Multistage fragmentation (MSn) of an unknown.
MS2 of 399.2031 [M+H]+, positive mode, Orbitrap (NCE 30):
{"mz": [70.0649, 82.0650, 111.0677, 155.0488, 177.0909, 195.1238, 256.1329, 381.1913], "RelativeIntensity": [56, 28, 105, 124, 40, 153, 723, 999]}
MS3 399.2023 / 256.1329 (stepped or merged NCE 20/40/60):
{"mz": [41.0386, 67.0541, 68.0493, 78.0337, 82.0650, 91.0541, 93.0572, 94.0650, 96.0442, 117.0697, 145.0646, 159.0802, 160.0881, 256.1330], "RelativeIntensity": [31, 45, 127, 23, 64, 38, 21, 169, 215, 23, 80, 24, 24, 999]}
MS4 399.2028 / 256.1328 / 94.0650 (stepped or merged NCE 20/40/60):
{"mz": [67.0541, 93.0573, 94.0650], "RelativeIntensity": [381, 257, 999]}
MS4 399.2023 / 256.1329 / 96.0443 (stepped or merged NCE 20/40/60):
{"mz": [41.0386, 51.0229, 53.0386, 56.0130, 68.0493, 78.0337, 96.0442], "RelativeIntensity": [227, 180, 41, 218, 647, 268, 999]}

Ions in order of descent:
C21H27N4O4+, minus C5H9N3O2 gives C16H18NO2+, minus C10H10O2 gives C6H8N+
C21H27N4O4+, minus C5H9N3O2 gives C16H18NO2+, minus C11H12O gives C5H6NO+
{"formula": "C21H26N4O4", "smiles": "CC(=O)Nc1cnn(C2CCN(C(=O)COc3cccc4c3OC(C)(C)C4)C2)c1"}
